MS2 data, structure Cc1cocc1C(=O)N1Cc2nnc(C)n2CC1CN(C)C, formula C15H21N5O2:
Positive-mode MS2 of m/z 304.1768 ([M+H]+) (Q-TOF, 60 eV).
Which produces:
large (>30%): m/z 109.0287 [C6H5O2+]
medium (5-30%): m/z 134.0604 [C8H8NO+] 108.0448 [C6H6NO+]
small (<5%): m/z 122.0605 [C7H8NO+] 96.0559 [C4H6N3+] 95.0493 81.0339 [C5H5O+] 77.0389
CCS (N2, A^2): 174.2
